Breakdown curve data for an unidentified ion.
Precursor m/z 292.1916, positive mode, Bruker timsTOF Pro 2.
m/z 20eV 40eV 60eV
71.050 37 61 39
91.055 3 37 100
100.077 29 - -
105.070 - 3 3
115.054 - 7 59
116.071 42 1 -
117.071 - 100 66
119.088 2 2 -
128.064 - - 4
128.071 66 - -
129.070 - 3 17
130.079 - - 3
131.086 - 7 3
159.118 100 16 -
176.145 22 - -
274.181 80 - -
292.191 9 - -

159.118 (C12H15+) is most intense at low collision energy but is overtaken by 91.055 (C7H7+) at high collision energy.
ADDUCT: [M+H]+
FORMULA: C17H25NO3
SMILES: CC(O)C(C)(CNC(=O)C1CCCO1)Cc1ccccc1
